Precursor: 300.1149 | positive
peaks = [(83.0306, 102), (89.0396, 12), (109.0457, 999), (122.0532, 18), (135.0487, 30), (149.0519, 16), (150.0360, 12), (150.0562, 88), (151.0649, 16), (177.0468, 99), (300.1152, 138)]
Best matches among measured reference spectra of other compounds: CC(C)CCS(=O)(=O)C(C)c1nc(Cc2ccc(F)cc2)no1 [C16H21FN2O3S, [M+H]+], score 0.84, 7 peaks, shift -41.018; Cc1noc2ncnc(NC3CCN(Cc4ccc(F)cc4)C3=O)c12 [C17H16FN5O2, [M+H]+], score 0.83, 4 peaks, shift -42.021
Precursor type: [M+H]+
Which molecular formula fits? C16H14FN3O2
Interpreted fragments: 177.0468 C9H6FN2O+, 109.0457 C7H6F+
Structure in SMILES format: Fc1ccccc1Cc1noc(-c2noc3c2CCCC3)n1
Which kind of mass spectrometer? Bruker timsTOF Pro 2
CE: 20/40/60 eV combined
Collision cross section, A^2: 168.0
